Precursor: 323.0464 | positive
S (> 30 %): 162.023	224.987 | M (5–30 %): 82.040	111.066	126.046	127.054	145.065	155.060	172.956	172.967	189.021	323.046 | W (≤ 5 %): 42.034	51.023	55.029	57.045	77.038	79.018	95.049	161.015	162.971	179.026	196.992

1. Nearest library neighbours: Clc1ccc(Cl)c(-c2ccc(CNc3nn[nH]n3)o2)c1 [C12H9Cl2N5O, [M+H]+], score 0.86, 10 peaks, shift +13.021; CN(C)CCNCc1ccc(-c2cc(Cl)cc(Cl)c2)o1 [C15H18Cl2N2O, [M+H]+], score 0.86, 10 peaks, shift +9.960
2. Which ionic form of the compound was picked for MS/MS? [M+H]+
3. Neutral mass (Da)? 322.0388
4. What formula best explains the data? C14H12Cl2N4O
5. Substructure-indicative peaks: 77.038 = phenyl
6. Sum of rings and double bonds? 10
7. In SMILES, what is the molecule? Cc1nc(NCc2ccc(-c3cc(Cl)cc(Cl)c3)o2)n[nH]1
8. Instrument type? Orbitrap ID-X, MSn scans merged into one pseudo-MS2
9. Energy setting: NCE 15/20/40/60 merged
